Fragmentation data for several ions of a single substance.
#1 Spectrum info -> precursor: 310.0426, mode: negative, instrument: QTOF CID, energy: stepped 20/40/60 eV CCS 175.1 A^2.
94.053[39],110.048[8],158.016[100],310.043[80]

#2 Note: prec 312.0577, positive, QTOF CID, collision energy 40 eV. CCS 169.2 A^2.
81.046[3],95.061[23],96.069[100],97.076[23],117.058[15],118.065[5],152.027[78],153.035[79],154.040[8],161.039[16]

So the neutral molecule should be 311.0499 from 310.0426 as [M-H]-, 311.0504 from 312.0577 as [M+H]+.
1. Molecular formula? C13H14ClN3O2S
2. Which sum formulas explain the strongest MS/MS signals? from the [M+H]+ precursor, 152.027 C6H6N3S+; 117.058 C8H7N+; 97.076 C5H9N2+; 96.069 C5H8N2+; 95.061 C5H7N2+
3. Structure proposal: Cc1n[nH]c(C)c1S(=O)(=O)N1CCc2c(Cl)cccc21
